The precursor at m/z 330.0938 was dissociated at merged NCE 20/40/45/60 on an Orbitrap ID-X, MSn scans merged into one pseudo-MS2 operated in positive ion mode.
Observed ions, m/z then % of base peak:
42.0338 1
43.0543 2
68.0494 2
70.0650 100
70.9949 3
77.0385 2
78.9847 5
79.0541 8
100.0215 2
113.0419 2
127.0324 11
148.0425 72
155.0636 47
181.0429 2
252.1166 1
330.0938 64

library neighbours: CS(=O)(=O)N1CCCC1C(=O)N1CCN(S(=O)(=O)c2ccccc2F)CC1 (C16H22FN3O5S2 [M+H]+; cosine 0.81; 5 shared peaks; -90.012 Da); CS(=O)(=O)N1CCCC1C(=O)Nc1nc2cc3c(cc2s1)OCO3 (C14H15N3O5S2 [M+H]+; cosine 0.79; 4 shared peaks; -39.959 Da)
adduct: [M+H]+
candidate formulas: C13H19N3O3S2 (-0.8 ppm), C11H21FNO5PS (+1.0 ppm), C13H14ClF2N5O (+3.1 ppm), C13H17ClFN5S (-3.6 ppm); 33 CHNOPSFCl formulas within 5 ppm
formula: C13H19N3O3S2
fragments: 155.0636 C7H11N2S+, 148.0425 C5H10NO2S+, 70.0650 C4H8N+
smiles: CS(=O)(=O)N1CCCC1C(=O)Nc1nc2c(s1)CCCC2
